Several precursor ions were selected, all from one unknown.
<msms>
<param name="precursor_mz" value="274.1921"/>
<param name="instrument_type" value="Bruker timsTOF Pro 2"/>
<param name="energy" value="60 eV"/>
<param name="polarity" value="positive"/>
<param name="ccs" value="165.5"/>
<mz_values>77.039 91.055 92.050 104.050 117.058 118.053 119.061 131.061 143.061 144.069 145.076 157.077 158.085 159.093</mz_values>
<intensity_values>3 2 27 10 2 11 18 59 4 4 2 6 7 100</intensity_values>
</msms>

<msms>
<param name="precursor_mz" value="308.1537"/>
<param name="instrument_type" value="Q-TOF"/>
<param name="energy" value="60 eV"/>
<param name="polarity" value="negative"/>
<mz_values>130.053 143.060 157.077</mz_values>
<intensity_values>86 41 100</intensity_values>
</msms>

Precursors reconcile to 273.1848 from 274.1921 as [M+H]+, 273.1843 from 308.1537 as [M+Cl]-.
Elemental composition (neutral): C16H23N3O
Main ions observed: from the [M+H]+ precursor, 159.093 C10H11N2+; 131.061 C8H7N2+; 119.061 C7H7N2+; 118.053 C7H6N2+; 92.050 C6H6N+
Structural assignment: CC1CN(CCCc2nc3ccccc3[nH]2)CC(C)O1
